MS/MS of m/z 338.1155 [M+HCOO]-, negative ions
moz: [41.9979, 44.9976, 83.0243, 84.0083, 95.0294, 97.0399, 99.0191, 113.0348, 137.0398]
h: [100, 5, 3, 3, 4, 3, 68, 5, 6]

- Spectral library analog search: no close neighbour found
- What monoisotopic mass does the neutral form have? 293.1176
- Proposed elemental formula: C14H16FN3O3
- Which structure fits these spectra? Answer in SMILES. Cc1nocc1NC(=O)NCC(C)(O)c1ccc(F)cc1
- Instrument: Orbitrap ID-X
- Which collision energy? NCE 60%
